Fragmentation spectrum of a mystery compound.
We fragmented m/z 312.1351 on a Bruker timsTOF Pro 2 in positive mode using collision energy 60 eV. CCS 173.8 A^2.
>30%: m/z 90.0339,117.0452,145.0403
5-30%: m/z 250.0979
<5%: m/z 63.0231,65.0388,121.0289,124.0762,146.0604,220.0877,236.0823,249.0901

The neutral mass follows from [M+H]+ as 312.1351 - 1.0073 = 311.1278 Da.
formula_candidates=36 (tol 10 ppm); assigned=C17H17N3O3; error=+2.7 ppm; rdbe=11
Diagnostic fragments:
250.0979 C15H12N3O+, loss of C2H6O2
220.0877 C14H10N3+, loss of C3H8O3
145.0403 C8H5N2O+, loss of C9H13NO2
117.0452 C7H5N2+, loss of C10H13NO3
Bond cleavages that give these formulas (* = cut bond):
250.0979 *c1cc(C)c(NC(=O)c2cn3ccccc3n2)cc1*
145.0403 *C(=O)c1cn2ccccc2n1
117.0452 *c1cn2ccccc2n1
Candidate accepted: COc1cc(C)c(NC(=O)c2cn3ccccc3n2)cc1OC, C17H17N3O3.
